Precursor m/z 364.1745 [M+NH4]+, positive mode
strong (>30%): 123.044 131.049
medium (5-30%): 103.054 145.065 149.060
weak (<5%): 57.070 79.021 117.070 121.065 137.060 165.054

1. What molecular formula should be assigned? C19H22O6
2. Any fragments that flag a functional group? 57.070 = butyl cation
3. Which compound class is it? Diarylheptanoids / Linear diarylheptanoids
4. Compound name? 1,7-bis(3,4-dihydroxyphenyl)-6-hydroxy-heptan-3-one
5. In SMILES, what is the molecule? O=C(CCc1ccc(O)c(O)c1)CCC(O)Cc1ccc(O)c(O)c1
6. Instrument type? Orbitrap ID-X
7. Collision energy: 60% (normalized)
